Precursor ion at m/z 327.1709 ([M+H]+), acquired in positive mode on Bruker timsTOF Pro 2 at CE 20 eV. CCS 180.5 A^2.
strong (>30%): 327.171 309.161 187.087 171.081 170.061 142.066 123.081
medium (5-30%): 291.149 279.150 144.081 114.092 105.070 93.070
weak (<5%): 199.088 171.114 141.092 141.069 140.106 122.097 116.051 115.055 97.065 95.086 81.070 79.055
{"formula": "C19H22N2O3", "smiles": "N#Cc1cccc(C2(C(=O)NC3CC(O)C34CCOCC4)CC2)c1"}
